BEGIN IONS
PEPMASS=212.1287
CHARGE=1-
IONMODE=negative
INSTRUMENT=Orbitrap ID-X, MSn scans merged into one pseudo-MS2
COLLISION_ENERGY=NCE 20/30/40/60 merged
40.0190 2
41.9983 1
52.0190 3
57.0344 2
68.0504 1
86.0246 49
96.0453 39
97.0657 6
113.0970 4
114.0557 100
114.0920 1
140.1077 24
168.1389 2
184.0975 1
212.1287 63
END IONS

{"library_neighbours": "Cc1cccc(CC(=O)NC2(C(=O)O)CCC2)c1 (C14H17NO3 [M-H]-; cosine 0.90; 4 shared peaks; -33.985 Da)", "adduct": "[M-H]-", "formula": "C11H19NO3", "smiles": "CC(C)(C)CC(=O)NC1(C(=O)O)CCC1"}
